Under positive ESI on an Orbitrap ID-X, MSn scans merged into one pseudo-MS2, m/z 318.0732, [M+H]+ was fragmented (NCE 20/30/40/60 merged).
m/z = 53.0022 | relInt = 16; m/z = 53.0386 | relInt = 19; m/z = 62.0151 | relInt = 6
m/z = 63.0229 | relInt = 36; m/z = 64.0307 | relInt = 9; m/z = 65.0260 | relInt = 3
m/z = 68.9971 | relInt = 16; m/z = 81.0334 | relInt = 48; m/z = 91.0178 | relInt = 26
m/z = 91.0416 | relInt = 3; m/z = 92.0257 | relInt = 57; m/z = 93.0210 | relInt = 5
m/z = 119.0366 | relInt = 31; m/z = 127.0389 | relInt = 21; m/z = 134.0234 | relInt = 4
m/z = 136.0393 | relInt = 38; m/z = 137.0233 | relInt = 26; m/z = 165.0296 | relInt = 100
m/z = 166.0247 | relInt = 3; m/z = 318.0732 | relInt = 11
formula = C14H11N3O6
precursor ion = C14H12N3O6+
fragments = 165.0296 C7H5N2O3+; 92.0257 C6H4O+; 81.0334 C5H5O+
name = Neuraminidase-IN-1
smiles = O=C(NN=Cc1ccc(O)c([N+](=O)[O-])c1)c1cc(O)cc(O)c1
